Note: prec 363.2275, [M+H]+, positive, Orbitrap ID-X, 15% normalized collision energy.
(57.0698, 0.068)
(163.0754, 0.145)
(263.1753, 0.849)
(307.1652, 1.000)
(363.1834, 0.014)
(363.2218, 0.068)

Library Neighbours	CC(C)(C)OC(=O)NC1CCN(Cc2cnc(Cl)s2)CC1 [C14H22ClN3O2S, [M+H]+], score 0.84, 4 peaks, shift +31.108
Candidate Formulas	C20H30N2O4 (-0.9 ppm), C15H31ClN6O2 (+1.4 ppm), C13H30N8O2S (-2.8 ppm), C21H31FN2S (+2.8 ppm), C20H33ClF2O (+3.9 ppm); 16 CHNOPSFCl formulas within 5 ppm
Formula	C20H30N2O4
Fragments	307.1652 C16H23N2O4+, 263.1753 C15H23N2O2+, 163.0754 C10H11O2+, 57.0698 C4H9+
Neutral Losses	C4H8 (butene) to 307.1652; C5H8O2 (a Boc group, as isobutene + CO2) to 263.1753
Diagnostic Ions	57.0698 = butyl cation
Groups	ester, methoxy, tertiary amine, carbamate, benzene ring, piperazine
Smiles	COC(=O)Cc1ccc(CN2CCN(C(=O)OC(C)(C)C)C(C)C2)cc1
